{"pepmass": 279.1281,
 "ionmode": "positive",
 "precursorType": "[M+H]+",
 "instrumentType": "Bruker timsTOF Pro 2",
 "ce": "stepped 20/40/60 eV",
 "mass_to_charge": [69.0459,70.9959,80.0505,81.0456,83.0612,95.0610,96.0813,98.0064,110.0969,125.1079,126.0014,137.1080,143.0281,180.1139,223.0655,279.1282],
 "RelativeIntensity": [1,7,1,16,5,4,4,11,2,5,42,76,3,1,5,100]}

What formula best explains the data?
C13H18N4OS
Known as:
4-methyl-N-{[1-(2-methylpropyl)-1H-imidazol-2-yl]methyl}-1,3-thiazole-5-carboxamide
What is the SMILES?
c1cnc(CNC(=O)c2scnc2C)n1CC(C)C
